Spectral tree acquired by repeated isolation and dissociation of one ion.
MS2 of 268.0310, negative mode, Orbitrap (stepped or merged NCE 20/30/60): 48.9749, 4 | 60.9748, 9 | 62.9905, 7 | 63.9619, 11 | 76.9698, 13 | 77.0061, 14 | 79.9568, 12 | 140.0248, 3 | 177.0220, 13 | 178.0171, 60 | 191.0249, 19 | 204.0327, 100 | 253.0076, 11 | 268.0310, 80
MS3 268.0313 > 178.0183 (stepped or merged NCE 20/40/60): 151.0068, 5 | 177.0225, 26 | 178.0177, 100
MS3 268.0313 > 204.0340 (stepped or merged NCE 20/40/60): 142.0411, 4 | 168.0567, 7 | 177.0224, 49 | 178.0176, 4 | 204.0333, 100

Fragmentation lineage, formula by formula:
C11H11ClN3OS- -(C3H6OS)-> C8H5ClN3-
C11H11ClN3OS- -(CH4OS)-> C10H7ClN3-
Which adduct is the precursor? [M-H]-. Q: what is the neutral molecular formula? C11H12ClN3OS. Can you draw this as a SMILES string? C[S+]([O-])CCNc1ccc2cc(Cl)cnc2n1.
